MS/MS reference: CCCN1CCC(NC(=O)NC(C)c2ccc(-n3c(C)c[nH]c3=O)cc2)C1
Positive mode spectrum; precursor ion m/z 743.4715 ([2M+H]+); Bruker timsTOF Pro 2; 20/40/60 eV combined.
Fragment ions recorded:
112.113, 5% C7H14N+; 129.138, 17% C7H17N2+; 155.118, 6% C8H15N2O+; 201.102, 12% C12H13N2O+; 372.240, 100% C20H30N5O2+
